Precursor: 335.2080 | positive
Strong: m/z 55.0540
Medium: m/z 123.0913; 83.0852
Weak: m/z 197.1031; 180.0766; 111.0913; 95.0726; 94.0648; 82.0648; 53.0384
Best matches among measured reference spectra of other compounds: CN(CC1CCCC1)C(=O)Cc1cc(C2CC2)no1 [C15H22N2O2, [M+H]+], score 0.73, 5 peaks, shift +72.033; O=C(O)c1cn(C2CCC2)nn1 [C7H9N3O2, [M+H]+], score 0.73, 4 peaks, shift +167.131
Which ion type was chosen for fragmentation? [M+H]+
What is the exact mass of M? 334.2005
Which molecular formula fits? C17H26N4O3
Please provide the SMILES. C=CC(C)(CC)C(=O)N1CCC(c2nc(C(=O)OCC)n[nH]2)CC1
Instrument: Orbitrap ID-X
Energy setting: NCE 60
